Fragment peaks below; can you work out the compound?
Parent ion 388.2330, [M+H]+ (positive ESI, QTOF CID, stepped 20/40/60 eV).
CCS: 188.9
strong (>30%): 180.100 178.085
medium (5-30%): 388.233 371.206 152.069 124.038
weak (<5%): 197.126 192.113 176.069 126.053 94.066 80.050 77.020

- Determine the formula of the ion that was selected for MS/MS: C18H29F3N5O+
- Looking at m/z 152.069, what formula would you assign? C6H9F3N+
- Best-fit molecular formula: C18H28F3N5O
- Any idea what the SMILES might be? CCn1cc(C2NC(=O)CCC2NC2CCN(CCC(F)(F)F)CC2)cn1
